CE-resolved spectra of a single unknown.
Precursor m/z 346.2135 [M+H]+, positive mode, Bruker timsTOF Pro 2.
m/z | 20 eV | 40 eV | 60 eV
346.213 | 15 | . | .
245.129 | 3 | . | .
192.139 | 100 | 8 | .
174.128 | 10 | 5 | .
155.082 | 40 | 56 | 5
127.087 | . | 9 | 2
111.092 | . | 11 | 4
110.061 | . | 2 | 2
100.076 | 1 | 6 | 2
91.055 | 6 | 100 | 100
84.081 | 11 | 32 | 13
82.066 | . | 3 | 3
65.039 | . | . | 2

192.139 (C12H18NO+) dominates at low energy and 91.055 (C7H7+) at high energy.
1. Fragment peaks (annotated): 192.139 C12H18NO+, 155.082 C7H11N2O2+, 111.092 C6H11N2+, 91.055 C7H7+, 84.081 C5H10N+
2. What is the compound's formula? C19H27N3O3
3. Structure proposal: O=C1NCCCCC1NC(=O)N1CCC(OCc2ccccc2)CC1
